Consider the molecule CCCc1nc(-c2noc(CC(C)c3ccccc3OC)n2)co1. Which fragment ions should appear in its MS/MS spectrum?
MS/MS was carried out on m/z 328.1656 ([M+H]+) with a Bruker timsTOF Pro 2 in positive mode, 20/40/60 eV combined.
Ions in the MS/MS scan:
add_peak(77.0390, 6) C6H5+;
add_peak(79.0545, 7) C6H7+;
add_peak(103.0547, 9) C8H7+;
add_peak(105.0703, 27) C8H9+;
add_peak(120.0576, 4) C6H6N3+;
add_peak(135.0812, 100) C9H11O+;
add_peak(152.0824, 6) C7H10N3O+;
add_peak(328.1659, 30) C18H22N3O3+
CCS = 175.7
